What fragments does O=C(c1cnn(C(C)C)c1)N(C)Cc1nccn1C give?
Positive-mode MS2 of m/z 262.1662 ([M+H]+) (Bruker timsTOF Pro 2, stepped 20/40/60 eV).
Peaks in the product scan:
       m/e  Intensity        Ion
================================
   95.0245        999   C4H3N2O+
   95.0609        933    C5H7N2+
  137.0717        479   C7H9N2O+
  262.1666        315 C13H20N5O+
CCS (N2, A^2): 164.9
